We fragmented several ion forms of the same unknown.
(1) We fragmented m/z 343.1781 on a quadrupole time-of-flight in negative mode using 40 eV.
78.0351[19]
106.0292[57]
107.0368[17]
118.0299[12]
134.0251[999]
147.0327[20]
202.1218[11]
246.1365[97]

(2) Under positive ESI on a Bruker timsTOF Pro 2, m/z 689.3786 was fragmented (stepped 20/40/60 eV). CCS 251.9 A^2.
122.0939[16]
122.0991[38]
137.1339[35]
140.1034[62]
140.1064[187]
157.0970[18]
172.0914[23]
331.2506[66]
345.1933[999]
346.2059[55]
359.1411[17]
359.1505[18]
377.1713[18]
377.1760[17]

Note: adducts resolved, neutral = 344.1854 from 343.1781 as [M-H]-; 344.1857 from 689.3786 as [2M+H]+.
Formula	C18H24N4O3
Fragments	from the [2M+H]+ precursor, 345.1933 C18H25N4O3+, 122.0991 C8H12N+
Smiles	Cc1noc(COc2ccc(NC(=O)CCC3CCNCC3)cc2)n1
